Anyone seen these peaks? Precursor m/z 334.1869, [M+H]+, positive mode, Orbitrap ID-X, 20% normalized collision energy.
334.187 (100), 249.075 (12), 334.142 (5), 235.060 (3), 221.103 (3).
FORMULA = C16H23N5O3
PRECURSOR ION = C16H24N5O3+
SMILES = Cc1cn2c3c(=O)n(CCC(C)C)c(=O)n(C)c3nc2n1CCO
